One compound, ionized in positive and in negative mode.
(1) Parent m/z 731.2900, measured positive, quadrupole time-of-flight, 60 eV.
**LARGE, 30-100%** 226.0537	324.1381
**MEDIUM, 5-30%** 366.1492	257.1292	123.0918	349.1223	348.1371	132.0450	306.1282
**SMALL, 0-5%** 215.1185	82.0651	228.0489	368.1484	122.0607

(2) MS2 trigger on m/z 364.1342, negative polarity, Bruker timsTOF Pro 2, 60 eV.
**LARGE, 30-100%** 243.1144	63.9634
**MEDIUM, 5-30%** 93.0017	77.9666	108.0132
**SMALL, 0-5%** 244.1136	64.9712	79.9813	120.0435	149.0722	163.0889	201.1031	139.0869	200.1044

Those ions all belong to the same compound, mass 365.1414 from 731.2900 as [2M+H]+, 365.1415 from 364.1342 as [M-H]-.
What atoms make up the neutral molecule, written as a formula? C17H23N3O4S. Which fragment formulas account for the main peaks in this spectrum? from the [2M+H]+ precursor, 257.1292 C15H17N2O2+, 226.0537 C10H12NO3S+, 215.1185 C13H15N2O+, 132.0450 C8H6NO+, 123.0918 C7H11N2+. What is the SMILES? CCS(=O)(=O)NCc1ccc(C(=O)N2C3CCC2CC(=O)NC3)cc1.
